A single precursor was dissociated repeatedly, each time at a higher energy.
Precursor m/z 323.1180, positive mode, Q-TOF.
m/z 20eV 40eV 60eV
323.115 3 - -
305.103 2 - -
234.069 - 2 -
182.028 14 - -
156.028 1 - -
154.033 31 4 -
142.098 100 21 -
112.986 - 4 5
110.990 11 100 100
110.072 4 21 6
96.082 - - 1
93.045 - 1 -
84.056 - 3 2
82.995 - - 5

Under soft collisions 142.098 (C6H12N3O+) leads; under hard collisions 110.990 (C5H3OS+) leads.
- PRECURSOR_TYPE: [M+H]+
- Interpreted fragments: 182.028 C8H8NO2S+, 154.033 C7H8NOS+, 142.098 C6H12N3O+, 110.990 C5H3OS+, 110.072 C5H8N3+
- Neutral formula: C14H18N4O3S
- SMILES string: COCCn1ccc(NC(=O)C(C)NC(=O)c2cccs2)n1
